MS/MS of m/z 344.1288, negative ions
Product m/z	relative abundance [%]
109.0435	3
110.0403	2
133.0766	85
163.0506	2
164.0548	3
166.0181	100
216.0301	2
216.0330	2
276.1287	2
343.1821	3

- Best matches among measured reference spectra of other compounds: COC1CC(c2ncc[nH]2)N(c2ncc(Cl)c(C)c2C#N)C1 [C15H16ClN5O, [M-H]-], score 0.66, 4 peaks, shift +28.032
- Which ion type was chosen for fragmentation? [M-H]-
- Formula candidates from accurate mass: C17H20ClN5O (+1.3 ppm), C9H24ClN7O3S (+3.2 ppm), C20H18F3NO (+5.9 ppm), C8H21F2N9S2 (+9.1 ppm); 65 CHNOPSFCl formulas within 10 ppm
- Deduce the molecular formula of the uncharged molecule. C17H20ClN5O
- Proposed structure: COC1CC(c2nc(C)c(C)[nH]2)N(c2ncc(Cl)c(C)c2C#N)C1
- Which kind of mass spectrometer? Bruker timsTOF Pro 2
- Which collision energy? 40 eV
- CCS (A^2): 184.3
